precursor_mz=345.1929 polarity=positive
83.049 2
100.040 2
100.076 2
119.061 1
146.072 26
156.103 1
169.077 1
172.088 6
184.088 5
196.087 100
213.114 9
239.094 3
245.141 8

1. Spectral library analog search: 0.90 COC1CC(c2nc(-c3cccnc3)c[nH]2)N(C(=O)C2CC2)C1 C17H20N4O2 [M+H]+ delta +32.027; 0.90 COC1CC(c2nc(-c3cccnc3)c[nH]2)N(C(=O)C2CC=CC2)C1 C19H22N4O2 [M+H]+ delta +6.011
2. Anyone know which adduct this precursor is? [M+H]+
3. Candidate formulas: C13H27F3N4OS (-0.4 ppm), C18H24N4O3 (+2.3 ppm), C9H29N8O2PS (-4.5 ppm), C10H29ClN8OS (-5.0 ppm), C12H25N8O2P (+5.3 ppm); 41 CHNOPSFCl formulas within 10 ppm
4. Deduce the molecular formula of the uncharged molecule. C18H24N4O3
5. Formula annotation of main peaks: 245.141 C13H17N4O+; 213.114 C12H13N4+; 196.087 C12H10N3+; 172.088 C10H10N3+; 146.072 C8H8N3+
6. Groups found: amide, alcohol, methoxy, pyridine, pyrrolidine, imidazole
7. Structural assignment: COC1CC(c2nc(-c3cccnc3)c[nH]2)N(C(=O)CC(C)(C)O)C1
8. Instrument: Bruker timsTOF Pro 2
9. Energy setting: 40 eV
10. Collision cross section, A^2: 182.2
